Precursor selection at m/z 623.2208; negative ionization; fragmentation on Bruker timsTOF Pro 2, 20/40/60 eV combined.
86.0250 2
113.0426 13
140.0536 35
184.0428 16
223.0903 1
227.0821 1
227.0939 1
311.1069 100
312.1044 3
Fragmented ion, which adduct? [2M-H]-. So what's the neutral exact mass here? 312.1144. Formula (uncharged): C14H20N2O4S. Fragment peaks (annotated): 311.1069 C14H19N2O4S-, 140.0536 C7H10NS-. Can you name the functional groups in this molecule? carboxylic acid, amide, morpholine, thiazole. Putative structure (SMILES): CC(C)(C)c1ncsc1C(=O)N1CCOC(CC(=O)O)C1.
